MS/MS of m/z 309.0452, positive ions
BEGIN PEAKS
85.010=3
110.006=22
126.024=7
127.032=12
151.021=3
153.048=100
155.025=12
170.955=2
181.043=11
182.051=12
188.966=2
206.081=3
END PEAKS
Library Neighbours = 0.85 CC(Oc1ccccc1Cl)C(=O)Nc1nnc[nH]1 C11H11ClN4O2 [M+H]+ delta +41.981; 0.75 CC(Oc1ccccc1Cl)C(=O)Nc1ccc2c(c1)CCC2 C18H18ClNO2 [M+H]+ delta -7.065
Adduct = [M+H]+
Candidate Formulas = C14H13ClN2O2S (-2.3 ppm), C16H14Cl2O2 (+2.7 ppm), C15H8N4O2S (+3.7 ppm); 45 CHNOPSFCl formulas within 5 ppm
Formula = C14H13ClN2O2S
Smiles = CC(Oc1ccc(Cl)cc1)C(=O)NN=Cc1ccsc1
Instrument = Orbitrap ID-X
Collision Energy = 30% (normalized)
